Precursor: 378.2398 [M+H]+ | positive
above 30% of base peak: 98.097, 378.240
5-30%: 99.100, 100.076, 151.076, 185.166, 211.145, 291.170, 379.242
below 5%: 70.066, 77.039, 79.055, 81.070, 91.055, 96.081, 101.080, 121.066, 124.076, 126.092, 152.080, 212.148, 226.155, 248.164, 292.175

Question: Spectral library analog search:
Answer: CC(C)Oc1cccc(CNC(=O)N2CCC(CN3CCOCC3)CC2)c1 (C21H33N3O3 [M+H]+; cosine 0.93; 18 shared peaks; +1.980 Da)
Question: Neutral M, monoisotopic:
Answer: 377.2315
Question: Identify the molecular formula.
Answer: C20H31N3O4
Question: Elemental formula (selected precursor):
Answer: C20H32N3O4+
Question: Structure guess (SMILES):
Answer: C1CN(C(=O)NCc2cc(OC)cc(OC)c2)CCC1CN1CCOCC1
Question: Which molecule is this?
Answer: N-[(3,5-dimethoxyphenyl)methyl]-4-[(morpholin-4-yl)methyl]piperidine-1-carboxamide
Question: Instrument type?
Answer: Bruker timsTOF Pro 2
Question: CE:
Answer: stepped 20/40/60 eV
Question: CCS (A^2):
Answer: 183.9
